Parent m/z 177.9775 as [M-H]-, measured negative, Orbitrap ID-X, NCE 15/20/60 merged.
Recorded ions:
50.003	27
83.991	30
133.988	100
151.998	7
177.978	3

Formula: C5H3F2NO2S
Fragments: 133.988 C4H2F2NS-; 83.991 C3H2NS-
Groups: carboxylic acid, thiazole
Smiles: FC(F)(C(=O)O)c1nccs1
